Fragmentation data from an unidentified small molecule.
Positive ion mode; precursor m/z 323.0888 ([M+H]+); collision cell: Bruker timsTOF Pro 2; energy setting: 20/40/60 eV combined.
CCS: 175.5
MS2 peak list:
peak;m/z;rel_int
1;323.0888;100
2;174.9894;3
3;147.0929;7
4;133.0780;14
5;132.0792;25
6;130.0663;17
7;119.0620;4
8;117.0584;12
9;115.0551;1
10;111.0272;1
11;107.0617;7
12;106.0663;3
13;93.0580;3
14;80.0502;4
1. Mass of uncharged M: 322.0810
2. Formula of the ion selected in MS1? C15H19N2O2S2+
3. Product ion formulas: 147.0929 C9H11N2+, 132.0792 C9H10N+, 130.0663 C9H8N+, 119.0620 C7H7N2+, 117.0584 C8H7N+, 107.0617 C6H7N2+, 93.0580 C6H7N+, 80.0502 C5H6N+
4. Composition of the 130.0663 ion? C9H8N+
5. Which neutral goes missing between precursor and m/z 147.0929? C6H8O2S2
6. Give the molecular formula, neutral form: C15H18N2O2S2
7. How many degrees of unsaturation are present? 8
8. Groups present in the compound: sulfonamide; pyridine; thiophene
9. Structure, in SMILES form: n1cccc(C(NS(=O)(=O)c2cc(C)sc2C)C2CC2)c1
